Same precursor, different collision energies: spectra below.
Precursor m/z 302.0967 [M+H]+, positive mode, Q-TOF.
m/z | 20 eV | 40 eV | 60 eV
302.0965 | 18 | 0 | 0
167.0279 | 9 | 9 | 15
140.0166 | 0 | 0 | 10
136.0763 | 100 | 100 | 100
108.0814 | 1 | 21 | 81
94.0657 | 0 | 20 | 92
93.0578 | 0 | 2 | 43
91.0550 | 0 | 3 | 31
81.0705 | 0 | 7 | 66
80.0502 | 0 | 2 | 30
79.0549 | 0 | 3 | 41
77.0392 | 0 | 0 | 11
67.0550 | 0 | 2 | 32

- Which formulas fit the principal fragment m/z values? 167.0279 C7H7N2OS+; 136.0763 C8H10NO+; 108.0814 C7H10N+; 94.0657 C6H8N+; 93.0578 C6H7N+; 80.0502 C5H6N+
- Deduce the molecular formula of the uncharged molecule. C15H15N3O2S
- Resolved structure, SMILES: Cc1csc2c(=O)n(Cc3nc4c(o3)CCCC4)cnc12
